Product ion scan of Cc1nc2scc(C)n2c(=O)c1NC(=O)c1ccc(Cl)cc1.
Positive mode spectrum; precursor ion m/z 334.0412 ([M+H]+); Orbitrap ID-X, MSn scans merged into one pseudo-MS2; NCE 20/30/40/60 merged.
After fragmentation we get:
#1 67.0178 : 3
#2 74.0150 : 5 "C6H2+"
#3 75.0228 : 41 "C6H3+"
#4 84.9838 : 3
#5 110.9995 : 6 "C6H4Cl+"
#6 124.0215 : 7
#7 129.0100 : 21
#8 137.0152 : 3
#9 138.9944 : 63 "C7H4ClO+"
#10 139.0056 : 31
#11 139.0324 : 7 "C6H7N2S+"
#12 151.0323 : 13 "C7H7N2S+"
#13 153.0480 : 30 "C7H9N2S+"
#14 179.0273 : 3 "C8H7N2OS+"
#15 234.0138 : 3
#16 261.0247 : 8
#17 288.0358 : 7 "C14H11ClN3S+"
#18 290.0515 : 3 "C14H13ClN3S+"
#19 316.0305 : 100 "C15H11ClN3OS+"
#20 334.0413 : 30 "C15H13ClN3O2S+"
